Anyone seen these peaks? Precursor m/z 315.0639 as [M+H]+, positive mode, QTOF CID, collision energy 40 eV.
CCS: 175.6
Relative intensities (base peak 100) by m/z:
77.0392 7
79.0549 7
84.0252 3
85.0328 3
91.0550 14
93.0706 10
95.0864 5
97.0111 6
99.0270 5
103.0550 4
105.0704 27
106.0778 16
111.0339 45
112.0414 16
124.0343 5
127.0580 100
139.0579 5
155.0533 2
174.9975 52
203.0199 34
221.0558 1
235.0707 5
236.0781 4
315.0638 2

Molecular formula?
C13H15FN2O2S2
Exercise: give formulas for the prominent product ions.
174.9975 C5H4FN2O2S+, 127.0580 C7H11S+, 111.0339 C5H4FN2+
What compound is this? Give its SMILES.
CC(C)(C)c1ccc(S(=O)(=O)Nc2ccncc2F)s1
Identity:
5-tert-butyl-N-(3-fluoropyridin-4-yl)thiophene-2-sulfonamide
